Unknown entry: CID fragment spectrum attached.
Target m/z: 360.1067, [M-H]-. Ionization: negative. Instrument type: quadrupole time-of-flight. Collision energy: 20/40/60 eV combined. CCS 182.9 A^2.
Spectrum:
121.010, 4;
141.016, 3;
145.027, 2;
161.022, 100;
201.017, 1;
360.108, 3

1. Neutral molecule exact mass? 361.1137
2. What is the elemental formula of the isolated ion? C16H17F3NO5-
3. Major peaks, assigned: 161.022 C7H4F3O-; 121.010 C7H2FO-
4. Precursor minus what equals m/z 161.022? C9H13NO4
5. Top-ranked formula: C16H18F3NO5
6. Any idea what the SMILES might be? O=C(O)CN(C(=O)COc1cccc(C(F)(F)F)c1)C1CCOCC1
